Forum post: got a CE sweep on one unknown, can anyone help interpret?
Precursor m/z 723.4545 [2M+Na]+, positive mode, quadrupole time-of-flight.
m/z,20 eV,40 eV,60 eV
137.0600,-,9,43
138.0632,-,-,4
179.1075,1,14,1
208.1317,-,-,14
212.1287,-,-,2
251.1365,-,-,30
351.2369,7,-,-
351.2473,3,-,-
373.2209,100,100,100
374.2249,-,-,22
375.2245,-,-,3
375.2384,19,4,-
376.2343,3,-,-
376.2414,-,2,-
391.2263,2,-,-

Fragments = 373.2209 C18H30N4NaO3+, 251.1365 C11H20N2NaO3+, 208.1317 C10H19NNaO2+, 179.1075 C11H15O2+, 137.0600 C8H9O2+
Formula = C18H30N4O3
Smiles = Cc1c(C(C)NC(=O)N(CC2CCCO2)CC2CCCO2)cnn1C
Name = 1-[1-(1,5-dimethyl-1H-pyrazol-4-yl)ethyl]-3,3-bis[(oxolan-2-yl)methyl]urea
